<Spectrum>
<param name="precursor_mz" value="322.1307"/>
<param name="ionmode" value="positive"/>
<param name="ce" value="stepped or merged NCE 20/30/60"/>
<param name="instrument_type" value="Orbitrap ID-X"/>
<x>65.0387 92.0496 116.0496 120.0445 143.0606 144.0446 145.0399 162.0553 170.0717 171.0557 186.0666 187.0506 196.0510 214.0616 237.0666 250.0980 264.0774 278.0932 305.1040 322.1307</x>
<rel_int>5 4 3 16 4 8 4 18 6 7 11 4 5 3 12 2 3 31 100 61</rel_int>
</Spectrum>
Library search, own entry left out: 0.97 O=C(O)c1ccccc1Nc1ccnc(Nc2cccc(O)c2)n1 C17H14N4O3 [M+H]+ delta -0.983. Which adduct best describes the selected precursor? [M+H]+. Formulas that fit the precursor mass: C12H18F3N5S (-0.2 ppm), C17H15N5O2 (+2.6 ppm), C9H16F5N5O2 (+3.1 ppm); 23 CHNOPSFCl formulas within 5 ppm. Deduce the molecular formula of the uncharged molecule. C17H15N5O2. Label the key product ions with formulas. 305.1040 C17H13N4O2+, 186.0666 C10H8N3O+, 171.0557 C10H7N2O+, 170.0717 C10H8N3+, 120.0445 C7H6NO+. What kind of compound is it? Benzene and substituted derivatives / Benzoic acids and derivatives. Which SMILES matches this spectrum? NC(=O)c1ccccc1Nc1ccnc(Nc2cccc(O)c2)n1.
